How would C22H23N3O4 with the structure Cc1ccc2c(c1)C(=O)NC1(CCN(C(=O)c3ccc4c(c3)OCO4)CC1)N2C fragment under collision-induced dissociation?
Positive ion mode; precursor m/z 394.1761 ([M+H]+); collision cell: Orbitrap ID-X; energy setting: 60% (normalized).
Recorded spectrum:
BEGIN PEAKS
149.023;999 C8H5O3+
212.107;906 C14H14NO+
148.076;740 C9H10NO+
120.081;311 C8H10N+
197.084;206 C13H11NO+
200.107;187 C13H14NO+
184.112;143 C13H14N+
130.065;108 C9H8N+
END PEAKS
